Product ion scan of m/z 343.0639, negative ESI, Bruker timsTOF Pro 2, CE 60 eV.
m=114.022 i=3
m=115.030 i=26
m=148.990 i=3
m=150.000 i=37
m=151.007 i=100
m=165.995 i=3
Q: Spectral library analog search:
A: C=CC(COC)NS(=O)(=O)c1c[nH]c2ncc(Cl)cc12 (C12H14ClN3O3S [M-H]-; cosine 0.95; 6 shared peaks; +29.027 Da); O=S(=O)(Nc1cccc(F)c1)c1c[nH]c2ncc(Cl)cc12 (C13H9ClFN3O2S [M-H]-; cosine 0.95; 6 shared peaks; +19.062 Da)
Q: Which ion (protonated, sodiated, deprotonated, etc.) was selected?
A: [M-H]-
Q: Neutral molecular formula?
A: C13H17ClN4O3S
Q: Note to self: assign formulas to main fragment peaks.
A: 151.007 C7H4ClN2-; 115.030 C7H3N2-
Q: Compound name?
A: 5-chloro-N-[(3-hydroxy-1-methylpyrrolidin-3-yl)methyl]-1H-pyrrolo[2,3-b]pyridine-3-sulfonamide
Q: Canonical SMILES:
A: N(CC1(O)CCN(C)C1)S(=O)(=O)c1c[nH]c2ncc(Cl)cc12
